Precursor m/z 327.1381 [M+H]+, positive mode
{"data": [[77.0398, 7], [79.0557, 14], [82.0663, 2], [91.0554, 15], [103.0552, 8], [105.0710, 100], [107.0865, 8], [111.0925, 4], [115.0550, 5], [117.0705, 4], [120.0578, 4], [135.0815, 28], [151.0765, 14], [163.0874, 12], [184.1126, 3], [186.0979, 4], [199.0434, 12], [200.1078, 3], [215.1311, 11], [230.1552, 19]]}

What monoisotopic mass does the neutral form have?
326.1300
Candidate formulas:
C15H20ClFN4O (-0.4 ppm), C16H18N6S (-1.7 ppm), C15H22N2O4S (+2.4 ppm), C18H19ClN4 (+3.1 ppm); 54 CHNOPSFCl formulas within 10 ppm
Neutral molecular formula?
C15H22N2O4S
Determine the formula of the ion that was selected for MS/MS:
C15H23N2O4S+
Moieties:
amide; methoxy; sulfonamide; benzene ring; pyrrolidine
Molecular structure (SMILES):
N1(S(=O)(=O)c2cc(C)c(OC)c(C)c2)CC(C)C(C(N)=O)C1
Which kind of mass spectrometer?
Bruker timsTOF Pro 2
Collision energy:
40 eV
CCS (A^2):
174.7
